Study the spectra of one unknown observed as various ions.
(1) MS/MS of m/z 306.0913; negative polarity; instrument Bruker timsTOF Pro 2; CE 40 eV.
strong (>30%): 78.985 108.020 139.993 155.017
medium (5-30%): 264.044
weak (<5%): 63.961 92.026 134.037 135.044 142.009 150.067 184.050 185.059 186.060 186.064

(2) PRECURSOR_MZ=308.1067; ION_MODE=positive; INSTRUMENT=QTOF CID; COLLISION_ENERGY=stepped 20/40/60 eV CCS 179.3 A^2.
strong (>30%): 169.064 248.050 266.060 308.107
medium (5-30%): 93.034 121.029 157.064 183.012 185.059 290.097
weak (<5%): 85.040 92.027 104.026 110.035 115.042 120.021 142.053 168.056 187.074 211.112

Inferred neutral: 307.0986 from 306.0913 as [M-H]-, 307.0994 from 308.1067 as [M+H]+
formula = C14H17N3O3S
fragments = from the [M-H]- precursor, 264.044 C11H10N3O3S-; 184.050 C10H6N3O-; 155.017 C7H7O2S-; 108.020 C4H2N3O-; 78.985 CH3O2S-
smiles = c1(NC(=O)c2ccc(S(C)(=O)=O)cc2)ccn(C(C)C)n1
